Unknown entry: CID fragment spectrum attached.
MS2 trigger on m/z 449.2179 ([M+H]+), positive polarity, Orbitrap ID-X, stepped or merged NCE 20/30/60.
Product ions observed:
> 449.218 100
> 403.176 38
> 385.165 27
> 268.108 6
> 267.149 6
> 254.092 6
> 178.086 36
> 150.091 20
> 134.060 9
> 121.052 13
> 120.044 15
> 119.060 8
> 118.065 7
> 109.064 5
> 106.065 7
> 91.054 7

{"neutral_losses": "C2H6O (ethanol) to 403.176", "formula": "C25H28N4O4", "groups": "ester, methoxy, aniline nitrogen, benzene ring, piperazine", "smiles": "CCOC(=O)c1nn(-c2ccc(C)cc2)c(=O)cc1N1CCN(c2ccccc2OC)CC1"}
